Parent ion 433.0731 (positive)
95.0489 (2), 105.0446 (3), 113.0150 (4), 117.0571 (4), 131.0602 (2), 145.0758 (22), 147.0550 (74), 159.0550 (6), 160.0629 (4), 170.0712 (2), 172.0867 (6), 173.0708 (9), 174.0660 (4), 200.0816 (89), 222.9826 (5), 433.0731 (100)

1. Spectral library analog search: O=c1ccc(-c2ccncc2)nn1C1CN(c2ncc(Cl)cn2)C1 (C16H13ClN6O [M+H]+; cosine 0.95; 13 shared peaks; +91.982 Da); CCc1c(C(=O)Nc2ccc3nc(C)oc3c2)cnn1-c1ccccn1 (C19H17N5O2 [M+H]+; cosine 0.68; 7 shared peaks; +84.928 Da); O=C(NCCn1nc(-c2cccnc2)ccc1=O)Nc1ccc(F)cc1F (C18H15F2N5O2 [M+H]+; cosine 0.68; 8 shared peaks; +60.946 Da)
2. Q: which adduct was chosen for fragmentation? [M+H]+
3. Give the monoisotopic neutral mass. 432.0659
4. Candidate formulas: C19H17ClN4O4S (-0.2 ppm), C16H12N6O9 (-1.7 ppm), C13H22Cl2N4O6S (+4.9 ppm); 172 CHNOPSFCl formulas within 5 ppm
5. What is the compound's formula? C19H17ClN4O4S
6. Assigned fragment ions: 200.0816 C11H10N3O+; 174.0660 C9H8N3O+; 172.0867 C10H10N3+; 113.0150 C6H6Cl+
7. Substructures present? methoxy; sulfonamide; benzene ring; pyridine; aryl chloride
8. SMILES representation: COc1ccc(Cl)cc1S(=O)(=O)N1CC(n2nc(-c3ccncc3)ccc2=O)C1
9. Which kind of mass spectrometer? Orbitrap ID-X
10. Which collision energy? merged NCE 20/45/60
